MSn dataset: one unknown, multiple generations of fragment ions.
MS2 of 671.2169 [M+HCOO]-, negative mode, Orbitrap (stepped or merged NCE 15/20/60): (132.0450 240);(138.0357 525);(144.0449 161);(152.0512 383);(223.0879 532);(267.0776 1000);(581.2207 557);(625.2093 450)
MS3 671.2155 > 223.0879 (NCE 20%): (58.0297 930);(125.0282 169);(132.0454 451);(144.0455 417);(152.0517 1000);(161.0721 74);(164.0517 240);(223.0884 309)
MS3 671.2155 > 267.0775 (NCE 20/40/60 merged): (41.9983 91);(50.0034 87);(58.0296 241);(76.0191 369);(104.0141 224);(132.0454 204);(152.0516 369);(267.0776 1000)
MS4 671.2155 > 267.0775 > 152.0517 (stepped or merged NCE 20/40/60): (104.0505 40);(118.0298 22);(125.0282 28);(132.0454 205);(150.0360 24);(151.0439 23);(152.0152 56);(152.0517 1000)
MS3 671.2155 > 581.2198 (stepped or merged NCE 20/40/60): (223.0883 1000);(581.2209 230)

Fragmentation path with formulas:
C32H33F2N4O10- -(C18H22F2N2O9)-> C14H11N2O-
C32H33F2N4O10- -(C17H22F2N2O7)-> C15H11N2O3-
C32H33F2N4O10- -(C2H2O4)-> C30H31F2N4O6-
1. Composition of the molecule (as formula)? C31H32F2N4O8
2. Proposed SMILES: CC(=O)NCC1CN(c2ccc(OCC3(O)CCN(c4cc5c(cc4F)c(=O)c(C(=O)O)cn5C4CC4)CC3)c(F)c2)C(=O)O1
